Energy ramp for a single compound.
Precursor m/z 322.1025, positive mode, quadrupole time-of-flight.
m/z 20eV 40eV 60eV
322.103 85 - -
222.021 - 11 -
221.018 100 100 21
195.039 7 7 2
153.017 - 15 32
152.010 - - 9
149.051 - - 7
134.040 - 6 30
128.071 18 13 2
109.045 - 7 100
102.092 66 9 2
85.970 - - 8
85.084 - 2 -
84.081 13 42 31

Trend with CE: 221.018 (C10H6FN2OS+) dominant early, 109.045 (C7H6F+) dominant late.
- which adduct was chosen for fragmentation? [M+H]+
- Key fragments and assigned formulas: 221.018 C10H6FN2OS+; 128.071 C6H10NO2+; 109.045 C7H6F+; 102.092 C5H12NO+; 84.081 C5H10N+
- Elemental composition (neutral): C15H16FN3O2S
- Name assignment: N-[5-(2-fluorophenyl)-1,3-thiazol-2-yl]-4-hydroxypiperidine-1-carboxamide
- What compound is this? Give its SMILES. O=C(Nc1ncc(-c2ccccc2F)s1)N1CCC(O)CC1
